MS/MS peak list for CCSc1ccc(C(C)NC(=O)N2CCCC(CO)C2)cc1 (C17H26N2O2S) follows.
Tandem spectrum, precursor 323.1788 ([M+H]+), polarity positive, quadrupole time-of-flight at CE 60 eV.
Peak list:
77.0387 15 C6H5+
91.0549 34 C7H7+
103.0547 59 C8H7+
104.0626 74 C8H8+
109.0114 42 C6H5S+
135.0269 100 C8H7S+
137.0424 55 C8H9S+
165.0742 21 C10H13S+
